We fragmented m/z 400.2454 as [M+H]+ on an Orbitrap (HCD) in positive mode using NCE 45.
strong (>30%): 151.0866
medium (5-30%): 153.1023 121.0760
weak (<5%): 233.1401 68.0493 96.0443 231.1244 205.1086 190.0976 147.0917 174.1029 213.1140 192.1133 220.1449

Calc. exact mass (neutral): 399.2383. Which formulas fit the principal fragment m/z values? 233.1401 C12H17N4O+, 153.1023 C8H13N2O+, 151.0866 C8H11N2O+, 121.0760 C7H9N2+. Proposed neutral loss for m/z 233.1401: C8H13N3O. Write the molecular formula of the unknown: C20H29N7O2. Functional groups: amide; secondary amine; pyrrolidine; pyrazole; pyrimidine. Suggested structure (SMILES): CNC(=O)c1nc(C)c(C)c(N2CCC(NCc3nn(C)c4c3COCC4)C2)n1.
